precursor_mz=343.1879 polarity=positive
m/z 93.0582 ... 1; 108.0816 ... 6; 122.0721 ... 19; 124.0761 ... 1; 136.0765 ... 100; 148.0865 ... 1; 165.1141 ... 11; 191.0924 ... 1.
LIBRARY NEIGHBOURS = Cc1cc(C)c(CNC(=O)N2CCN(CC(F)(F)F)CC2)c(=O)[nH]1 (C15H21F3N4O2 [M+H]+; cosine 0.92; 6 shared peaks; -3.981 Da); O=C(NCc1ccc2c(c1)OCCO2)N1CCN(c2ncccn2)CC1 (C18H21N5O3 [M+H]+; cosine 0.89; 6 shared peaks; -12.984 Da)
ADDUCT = [M+H]+
NEUTRAL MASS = 342.1804
CANDIDATE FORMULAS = C17H22N6O2 (+0.6 ppm), C14H23FN6O3 (-2.8 ppm), C22H27FS (-3.3 ppm), C12H22F4N6O (+4.4 ppm), C11H24F2N6O4 (-6.1 ppm); 43 CHNOPSFCl formulas within 10 ppm
FORMULA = C17H22N6O2
SMILES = Cc1cc(C)c(CNC(=O)N2CCN(c3ncccn3)CC2)c(=O)[nH]1
INSTRUMENT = Bruker timsTOF Pro 2
COLLISION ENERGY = 40 eV
CCS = 187.8
